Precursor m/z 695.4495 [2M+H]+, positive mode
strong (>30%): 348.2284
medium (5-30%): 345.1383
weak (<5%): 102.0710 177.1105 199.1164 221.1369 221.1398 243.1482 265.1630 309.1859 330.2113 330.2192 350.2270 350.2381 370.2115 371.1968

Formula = C19H29N3O3
Fragments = 348.2284 C19H30N3O3+; 330.2192 C19H28N3O2+
Name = 5-(4a-hydroxy-decahydroisoquinoline-2-carbonyl)-2-tert-butyl-6-methyl-3,4-dihydropyrimidin-4-one
Smiles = OC12CCCCC1CN(C(=O)c1c(C)nc(C(C)(C)C)[nH]c1=O)CC2
Instrument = Bruker timsTOF Pro 2
Collision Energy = 20 eV
Ccs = 270.6
